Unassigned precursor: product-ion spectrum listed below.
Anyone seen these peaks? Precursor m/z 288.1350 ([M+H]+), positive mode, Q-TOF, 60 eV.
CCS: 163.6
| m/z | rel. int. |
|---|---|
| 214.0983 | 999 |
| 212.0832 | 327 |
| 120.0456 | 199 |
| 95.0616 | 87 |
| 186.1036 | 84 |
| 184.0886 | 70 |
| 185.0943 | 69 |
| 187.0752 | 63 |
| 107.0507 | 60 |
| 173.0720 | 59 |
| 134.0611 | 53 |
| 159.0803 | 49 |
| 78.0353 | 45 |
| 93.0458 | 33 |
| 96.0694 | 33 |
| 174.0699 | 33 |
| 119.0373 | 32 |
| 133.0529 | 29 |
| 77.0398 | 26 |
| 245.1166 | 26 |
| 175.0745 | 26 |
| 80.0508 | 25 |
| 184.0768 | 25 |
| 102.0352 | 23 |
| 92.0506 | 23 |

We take [M+H]+, so the intact neutral weighs 288.1350 - 1.0073 = 287.1277 Da.
27 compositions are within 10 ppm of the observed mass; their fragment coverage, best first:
C15H17N3O3 +2.5 ppm, 100%
C9H18N7O2P +6.1 ppm, 99%
C8H14FN9O2 +7.9 ppm, 99%
C13H14FN7 -6.1 ppm, 87%
C15H17F4N -6.9 ppm, 71%
Looks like C15H17N3O3 is the answer: fragments fit, +2.5 ppm, RDBE 9.
Product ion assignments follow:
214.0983 C12H12N3O+, loss of C3H6O2
212.0832 C12H10N3O+, loss of C3H8O2
186.1036 C11H12N3+, loss of C4H6O3
184.0886 C11H10N3+, loss of C4H8O3
173.0720 C10H9N2O+, loss of C5H9NO2
107.0507 C7H7O+, loss of C8H11N3O2
93.0458 C5H5N2+, loss of C10H13NO3
Portions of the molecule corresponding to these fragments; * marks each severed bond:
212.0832 *Oc1ccccc1-c1nnc2n1CC(*)CC2
107.0507 *c1ccccc1OC
Hence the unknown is COC(=O)C1CCc2nnc(-c3ccccc3OC)n2C1, corresponding to C15H17N3O3.
The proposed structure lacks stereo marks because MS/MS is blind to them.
